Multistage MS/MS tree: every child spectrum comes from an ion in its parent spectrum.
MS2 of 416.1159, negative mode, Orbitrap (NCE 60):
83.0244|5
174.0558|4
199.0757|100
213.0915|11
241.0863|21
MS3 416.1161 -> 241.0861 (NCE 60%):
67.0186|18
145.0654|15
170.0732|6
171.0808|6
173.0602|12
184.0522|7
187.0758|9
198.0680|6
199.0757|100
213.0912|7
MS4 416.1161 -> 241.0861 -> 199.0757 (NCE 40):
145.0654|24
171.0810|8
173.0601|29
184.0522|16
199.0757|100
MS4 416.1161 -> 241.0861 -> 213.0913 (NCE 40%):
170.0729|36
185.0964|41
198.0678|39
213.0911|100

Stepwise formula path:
C21H22NO6S- -(C6H9NO3S)-> C15H13O3- -(C2H2O)-> C13H11O2-
C21H22NO6S- -(C6H9NO3S)-> C15H13O3- -(CO)-> C14H13O2-
adduct: [M-H]-
formula: C21H23NO6S
smiles: Cc1coc2c1c(C)cc1oc(=O)c(CC(=O)NC3(C)CCS(=O)(=O)C3)c(C)c12
